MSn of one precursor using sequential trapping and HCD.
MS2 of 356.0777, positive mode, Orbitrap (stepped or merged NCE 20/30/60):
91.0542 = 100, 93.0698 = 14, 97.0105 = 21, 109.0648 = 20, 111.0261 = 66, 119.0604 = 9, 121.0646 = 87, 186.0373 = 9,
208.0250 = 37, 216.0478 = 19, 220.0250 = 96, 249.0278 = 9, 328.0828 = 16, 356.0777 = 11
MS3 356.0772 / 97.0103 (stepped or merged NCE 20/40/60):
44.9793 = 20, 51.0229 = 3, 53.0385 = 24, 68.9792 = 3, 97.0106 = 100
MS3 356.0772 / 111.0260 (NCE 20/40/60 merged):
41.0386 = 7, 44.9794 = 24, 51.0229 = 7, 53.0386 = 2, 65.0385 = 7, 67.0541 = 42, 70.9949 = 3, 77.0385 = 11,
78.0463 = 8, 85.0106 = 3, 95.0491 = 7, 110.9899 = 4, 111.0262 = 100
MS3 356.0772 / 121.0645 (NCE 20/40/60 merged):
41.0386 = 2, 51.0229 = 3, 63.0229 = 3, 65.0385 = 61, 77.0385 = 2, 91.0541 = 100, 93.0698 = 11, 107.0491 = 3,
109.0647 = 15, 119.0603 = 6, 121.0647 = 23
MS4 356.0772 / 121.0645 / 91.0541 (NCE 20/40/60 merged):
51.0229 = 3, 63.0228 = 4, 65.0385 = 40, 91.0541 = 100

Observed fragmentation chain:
C19H18NO2S2+, minus C14H13NO2S gives C5H5S+
C19H18NO2S2+, minus C13H11NO2S gives C6H7S+
C19H18NO2S2+, minus C11H9NOS2 gives C8H9O+, minus CH2O gives C7H7+
Question: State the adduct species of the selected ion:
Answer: [M+H-H2O]+
Question: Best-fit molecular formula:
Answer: C19H19NO3S2
Question: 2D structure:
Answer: Cc1ccccc1OCC(=O)NCC(O)(c1cccs1)c1cccs1
